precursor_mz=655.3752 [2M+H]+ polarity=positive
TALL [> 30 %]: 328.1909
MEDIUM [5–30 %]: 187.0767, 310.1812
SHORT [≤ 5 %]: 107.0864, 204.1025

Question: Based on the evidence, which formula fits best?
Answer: C20H25NO3
Question: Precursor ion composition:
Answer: C40H51N2O6+
Question: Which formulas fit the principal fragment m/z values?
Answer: 328.1909 C20H26NO3+; 310.1812 C20H24NO2+; 187.0767 C12H11O2+
Question: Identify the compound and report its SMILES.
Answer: CC(C)c1ccc2occ(C(=O)N3CCC(O)C34CCCC4)c2c1
Question: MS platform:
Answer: Bruker timsTOF Pro 2
Question: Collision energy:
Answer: 40 eV
Question: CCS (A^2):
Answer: 251.3
